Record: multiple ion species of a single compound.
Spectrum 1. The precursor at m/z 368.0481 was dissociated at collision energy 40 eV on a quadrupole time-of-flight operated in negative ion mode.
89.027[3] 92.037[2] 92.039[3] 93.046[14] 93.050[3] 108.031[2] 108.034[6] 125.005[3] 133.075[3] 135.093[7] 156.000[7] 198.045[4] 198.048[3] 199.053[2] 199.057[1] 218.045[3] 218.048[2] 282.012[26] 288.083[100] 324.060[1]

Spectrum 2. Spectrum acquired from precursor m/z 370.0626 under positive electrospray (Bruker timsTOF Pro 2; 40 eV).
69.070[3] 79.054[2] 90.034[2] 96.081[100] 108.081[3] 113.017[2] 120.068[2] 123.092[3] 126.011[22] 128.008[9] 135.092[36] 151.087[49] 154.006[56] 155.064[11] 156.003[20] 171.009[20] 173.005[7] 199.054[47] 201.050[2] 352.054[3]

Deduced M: 369.0554 from 368.0481 as [M-H]-; 369.0553 from 370.0626 as [M+H]+.
1. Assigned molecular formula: C15H16ClN3O4S
2. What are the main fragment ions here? from the [M+H]+ precursor, 199.054 C8H11N2O2S+, 155.064 C7H11N2S+, 154.006 C7H5ClNO+, 135.092 C8H11N2+, 126.011 C6H5ClN+
3. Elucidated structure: CC1CCCc2nc(S(=O)(=O)Nc3ccc(Cl)c(C(=O)O)c3)cn21
